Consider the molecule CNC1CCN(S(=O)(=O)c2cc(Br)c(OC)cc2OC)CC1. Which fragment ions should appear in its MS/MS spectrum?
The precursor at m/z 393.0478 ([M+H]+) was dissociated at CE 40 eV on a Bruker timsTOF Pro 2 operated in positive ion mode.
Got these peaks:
108.0572 (90), 136.0525 (100), 184.9602 (90), 214.9702 (50), 230.9652 (71), 278.9320 (81)
Collision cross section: 183.1
